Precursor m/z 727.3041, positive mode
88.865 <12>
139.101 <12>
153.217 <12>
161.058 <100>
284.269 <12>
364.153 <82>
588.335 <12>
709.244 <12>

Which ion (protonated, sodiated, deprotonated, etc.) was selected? [2M+H]+. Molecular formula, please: C22H21NO4. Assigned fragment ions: 364.153 C22H22NO4+, 161.058 C10H9O2+. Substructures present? amide; methoxy; benzene ring. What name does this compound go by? N-cyclopropyl-N-[(4-methoxyphenyl)methyl]-6-methyl-4-oxo-4H-chromene-2-carboxamide. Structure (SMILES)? C1(N(Cc2ccc(OC)cc2)C(=O)c2cc(=O)c3cc(C)ccc3o2)CC1. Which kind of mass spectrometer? Bruker timsTOF Pro 2. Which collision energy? 60 eV. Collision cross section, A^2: 257.7.
